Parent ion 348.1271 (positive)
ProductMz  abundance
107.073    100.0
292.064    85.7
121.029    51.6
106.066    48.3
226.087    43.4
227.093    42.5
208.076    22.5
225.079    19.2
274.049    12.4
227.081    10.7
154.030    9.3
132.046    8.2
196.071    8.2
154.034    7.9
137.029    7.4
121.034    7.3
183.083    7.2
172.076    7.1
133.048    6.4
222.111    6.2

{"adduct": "[M+H]+", "formula": "C18H21NO4S", "precursor_ion": "C18H22NO4S+", "fragments": "227.093 C14H13NO2+; 208.076 C14H10NO+; 183.083 C10H15OS+; 121.029 C7H5O2+; 107.073 C7H9N+; 106.066 C7H8N+", "groups": "amide; sulfone; phenol; benzene ring", "smiles": "c1ccc(CS(=O)(=O)C(C)(C)C)cc1NC(=O)c1ccccc1O", "instrument": "Bruker timsTOF Pro 2", "collision_energy": "stepped 20/40/60 eV", "ccs": "182.0"}
